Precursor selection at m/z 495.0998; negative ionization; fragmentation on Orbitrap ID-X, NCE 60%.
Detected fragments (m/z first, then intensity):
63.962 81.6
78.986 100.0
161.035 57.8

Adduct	[M+Cl]-
Formula	C22H24N2O7S
Name	Apremilast
Smiles	c12cccc(NC(C)=O)c1C(=O)N(C(CS(C)(=O)=O)c1ccc(OC)c(OCC)c1)C2=O
